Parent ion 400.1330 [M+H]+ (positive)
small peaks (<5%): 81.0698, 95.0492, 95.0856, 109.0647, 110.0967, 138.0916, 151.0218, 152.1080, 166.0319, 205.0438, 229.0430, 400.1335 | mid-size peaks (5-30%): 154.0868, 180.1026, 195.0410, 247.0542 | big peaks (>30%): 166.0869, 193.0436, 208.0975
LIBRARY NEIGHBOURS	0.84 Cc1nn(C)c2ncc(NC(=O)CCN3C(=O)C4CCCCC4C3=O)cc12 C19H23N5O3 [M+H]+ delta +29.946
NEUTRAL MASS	399.1253
FORMULA	C20H21N3O4S
SMILES	O=C(CCN1C(=O)C2CCCCC2C1=O)Nc1nc(-c2ccc(O)cc2)cs1
INSTRUMENT	Bruker timsTOF Pro 2
COLLISION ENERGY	40 eV
CCS	198.9
